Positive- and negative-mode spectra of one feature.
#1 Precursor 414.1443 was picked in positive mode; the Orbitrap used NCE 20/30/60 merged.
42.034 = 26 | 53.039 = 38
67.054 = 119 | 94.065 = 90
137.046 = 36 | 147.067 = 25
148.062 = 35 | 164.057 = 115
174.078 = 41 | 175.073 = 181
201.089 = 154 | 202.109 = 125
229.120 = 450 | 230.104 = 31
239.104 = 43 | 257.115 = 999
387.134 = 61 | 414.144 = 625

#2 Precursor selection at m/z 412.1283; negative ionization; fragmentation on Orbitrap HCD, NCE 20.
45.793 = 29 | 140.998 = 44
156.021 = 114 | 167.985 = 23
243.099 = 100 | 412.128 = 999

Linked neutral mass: 413.1370 from 414.1443 as [M+H]+, 413.1356 from 412.1283 as [M-H]-
Formula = C19H20ClN7O2
Fragments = from the [M+H]+ precursor, 257.115 C12H13N6O+; 229.120 C11H13N6+; 202.109 C10H12N5+; 201.089 C9H9N6+; 175.073 C7H7N6+
Smiles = COc1ccc(Cl)cc1NC(=O)C1CCCN(c2cc(-n3cncn3)ncn2)C1
